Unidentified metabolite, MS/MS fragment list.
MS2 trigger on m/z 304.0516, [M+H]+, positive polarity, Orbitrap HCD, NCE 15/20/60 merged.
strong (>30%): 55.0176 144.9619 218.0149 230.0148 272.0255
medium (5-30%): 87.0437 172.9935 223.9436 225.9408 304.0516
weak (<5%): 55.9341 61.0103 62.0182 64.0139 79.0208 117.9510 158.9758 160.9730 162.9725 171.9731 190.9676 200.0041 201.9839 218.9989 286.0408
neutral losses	CH4O (methanol) to 272.0255
formula	C11H14ClN3O3S
smiles	c1nc(SCC)nc(C(=O)NCCC(=O)OC)c1Cl
